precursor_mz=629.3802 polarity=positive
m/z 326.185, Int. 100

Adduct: [2M+Na]+
Formula: C17H25N3O2
Fragments: 326.185 C17H25N3NaO2+
Instrument: Bruker timsTOF Pro 2
Collision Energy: 20 eV
Ccs: 258.4
